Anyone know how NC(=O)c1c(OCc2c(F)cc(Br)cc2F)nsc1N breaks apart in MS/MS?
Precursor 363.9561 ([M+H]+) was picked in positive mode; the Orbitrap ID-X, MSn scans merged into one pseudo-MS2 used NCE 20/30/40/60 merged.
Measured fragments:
Peak: 107.0291 / 71 C7H4F+
Peak: 125.0197 / 252 C7H3F2+
Peak: 126.0275 / 435 C7H4F2+
Peak: 129.0116 / 41 C4H5N2OS+
Peak: 204.9460 / 999 C7H4BrF2+
Peak: 320.9504 / 39 C10H8BrF2N2OS+
